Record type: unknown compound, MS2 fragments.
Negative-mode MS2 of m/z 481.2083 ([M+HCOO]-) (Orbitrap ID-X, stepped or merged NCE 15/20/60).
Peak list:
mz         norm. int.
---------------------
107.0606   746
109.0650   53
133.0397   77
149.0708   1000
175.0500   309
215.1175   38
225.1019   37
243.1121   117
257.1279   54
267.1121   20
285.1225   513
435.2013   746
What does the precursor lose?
CH2O2 (formic acid from the adduct) to 435.2013
What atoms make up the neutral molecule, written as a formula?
C24H28N4O4
Identity:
N,N'-bis[3-(acetylamino)phenyl]cyclohexane-1,4-dicarboxamide
SMILES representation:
CC(=O)Nc1cccc(NC(=O)C2CCC(C(=O)Nc3cccc(NC(C)=O)c3)CC2)c1
